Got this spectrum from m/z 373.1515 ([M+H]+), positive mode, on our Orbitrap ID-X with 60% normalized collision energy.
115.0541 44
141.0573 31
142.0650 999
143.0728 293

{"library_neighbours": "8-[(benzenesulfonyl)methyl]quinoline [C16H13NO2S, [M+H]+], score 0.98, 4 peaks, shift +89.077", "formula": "C19H16N8O", "rdbe": "16", "class": "Organoheterocyclic compounds / Quinolines and derivatives", "groups": "alcohol; benzene ring; pyridine; pyrazole", "smiles": "OCCn1cc(-c2cnc3nnn(Cc4ccc5ncccc5c4)c3n2)cn1"}
